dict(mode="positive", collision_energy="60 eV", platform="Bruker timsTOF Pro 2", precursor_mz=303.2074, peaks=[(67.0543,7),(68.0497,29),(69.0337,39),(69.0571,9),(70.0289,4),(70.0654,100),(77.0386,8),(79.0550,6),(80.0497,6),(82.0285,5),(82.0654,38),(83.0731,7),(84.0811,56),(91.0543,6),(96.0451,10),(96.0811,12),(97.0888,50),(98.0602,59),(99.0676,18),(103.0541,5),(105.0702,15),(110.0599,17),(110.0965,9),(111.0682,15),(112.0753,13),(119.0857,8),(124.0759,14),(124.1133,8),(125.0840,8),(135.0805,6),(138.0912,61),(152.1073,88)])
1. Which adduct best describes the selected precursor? [M+H]+
2. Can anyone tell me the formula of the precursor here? C18H27N2O2+
3. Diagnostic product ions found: 84.0811 = tetrahydropyridinium (piperidine type), 70.0654 = pyrrolinium (proline/pyrrolidine immonium)
4. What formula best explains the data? C18H26N2O2
5. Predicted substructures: amide; secondary amine; benzene ring; piperidine; pyrrolidine
6. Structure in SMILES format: Cc1ccc(OC2CCN(C(=O)C3CCNC3)CC2)cc1C
